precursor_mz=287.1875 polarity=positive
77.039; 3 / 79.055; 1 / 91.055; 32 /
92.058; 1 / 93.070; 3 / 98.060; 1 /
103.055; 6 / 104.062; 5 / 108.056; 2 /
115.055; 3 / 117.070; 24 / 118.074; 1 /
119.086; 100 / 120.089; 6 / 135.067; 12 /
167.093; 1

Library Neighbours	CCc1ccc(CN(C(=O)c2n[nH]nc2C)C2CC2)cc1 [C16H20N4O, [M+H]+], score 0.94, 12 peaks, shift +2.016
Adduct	[M+H]+
Neutral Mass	286.1794
Formula	C16H22N4O
Fragments	135.067 C6H7N4+, 119.086 C9H11+, 117.070 C9H9+, 103.055 C8H7+, 91.055 C7H7+
Groups	methoxy, tertiary amine, benzene ring, pyrrolidine
Smiles	CCc1ccccc1CN1CC(OC)CC1c1ncn[nH]1
Instrument	Bruker timsTOF Pro 2
Collision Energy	40 eV
Ccs	164.6
